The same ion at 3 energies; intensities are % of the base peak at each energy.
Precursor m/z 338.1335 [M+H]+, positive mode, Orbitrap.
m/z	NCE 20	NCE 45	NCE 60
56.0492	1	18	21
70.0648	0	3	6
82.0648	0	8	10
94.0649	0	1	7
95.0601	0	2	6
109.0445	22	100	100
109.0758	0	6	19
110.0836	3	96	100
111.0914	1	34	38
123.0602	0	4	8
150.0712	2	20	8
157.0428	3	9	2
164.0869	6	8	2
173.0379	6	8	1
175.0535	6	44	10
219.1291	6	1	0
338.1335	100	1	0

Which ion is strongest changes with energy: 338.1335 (C16H21FN3O2S+) at the low end, 110.0836 (C6H10N2+) at the high end.
- For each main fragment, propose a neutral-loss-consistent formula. 175.0535 C6H11N2O2S+; 150.0712 C9H9FN+; 111.0914 C6H11N2+; 110.0836 C6H10N2+; 109.0758 C6H9N2+; 109.0445 C7H6F+; 56.0492 C3H6N+
- Suggest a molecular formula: C16H20FN3O2S
- Proposed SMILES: Cc1nn(C)c(C)c1S(=O)(=O)N(Cc1ccccc1F)C1CC1
